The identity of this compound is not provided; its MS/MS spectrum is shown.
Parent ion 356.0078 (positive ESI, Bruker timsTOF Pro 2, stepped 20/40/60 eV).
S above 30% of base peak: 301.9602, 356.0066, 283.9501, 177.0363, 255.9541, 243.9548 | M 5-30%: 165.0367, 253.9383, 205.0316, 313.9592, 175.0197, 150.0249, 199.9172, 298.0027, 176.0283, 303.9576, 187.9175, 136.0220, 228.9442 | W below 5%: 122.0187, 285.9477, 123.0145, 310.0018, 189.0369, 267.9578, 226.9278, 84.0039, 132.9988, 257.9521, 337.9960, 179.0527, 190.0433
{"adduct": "[M+H]+", "neutral_mass": "354.9990", "precursor_ion": "C13H15BrN3O2S+", "fragments": "313.9592 C10H9BrN3O2S+, 301.9602 C9H9BrN3O2S+, 298.0027 C11H13BrN3S+, 283.9501 C9H7BrN3OS+, 255.9541 C8H7BrN3S+, 253.9383 C8H5BrN3S+, 243.9548 C7H7BrN3S+, 150.0249 C7H6N2S+", "formula": "C13H14BrN3O2S", "groups": "amide, thiophene, pyrazole, aryl bromide", "smiles": "O=C(COCC1CC1)Nc1cc(-c2ccc(Br)s2)n[nH]1"}
